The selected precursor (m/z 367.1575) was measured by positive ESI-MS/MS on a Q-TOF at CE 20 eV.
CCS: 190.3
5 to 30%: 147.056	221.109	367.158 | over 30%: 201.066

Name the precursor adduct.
[M+H]+
Possible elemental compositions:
C11H21F2N8O2P (+2.5 ppm), C20H19FN4O2 (+2.8 ppm), C23H18N4O (+5.9 ppm); 86 CHNOPSFCl formulas within 10 ppm
What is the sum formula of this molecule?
C20H19FN4O2
Substructures:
amide, secondary amine, benzene ring, pyrimidine, aryl fluoride
Which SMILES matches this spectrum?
O=C(CCn1cnc2ccccc2c1=O)Nc1ccc2c(c1F)CCNC2
Name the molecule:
N-(5-fluoro-1,2,3,4-tetrahydroisoquinolin-6-yl)-3-(4-oxo-3,4-dihydroquinazolin-3-yl)propanamide
